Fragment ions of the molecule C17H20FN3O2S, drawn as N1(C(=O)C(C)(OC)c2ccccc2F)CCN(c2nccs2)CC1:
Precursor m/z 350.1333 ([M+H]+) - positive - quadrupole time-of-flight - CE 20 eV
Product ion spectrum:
Abundant [over 30%] at m/z 318.108 [C16H17FN3OS+].
Less abundant [5 to 30%] at m/z 121.045 [C8H6F+] / 149.040 [C9H6FO+].
Low abundance [up to 5%] at m/z 290.113 [C15H17FN3S+].
Collision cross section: 178.7
